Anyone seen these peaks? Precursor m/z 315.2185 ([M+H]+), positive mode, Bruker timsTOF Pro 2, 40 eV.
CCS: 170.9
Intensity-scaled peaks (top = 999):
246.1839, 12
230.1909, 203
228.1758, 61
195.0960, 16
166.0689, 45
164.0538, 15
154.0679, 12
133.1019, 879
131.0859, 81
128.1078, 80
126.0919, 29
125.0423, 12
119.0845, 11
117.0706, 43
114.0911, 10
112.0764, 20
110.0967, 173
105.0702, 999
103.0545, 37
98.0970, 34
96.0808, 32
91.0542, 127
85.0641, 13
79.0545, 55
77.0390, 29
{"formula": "C18H26N4O", "smiles": "CCc1ccccc1CCN1CCCC(O)(Cn2ccnn2)C1"}
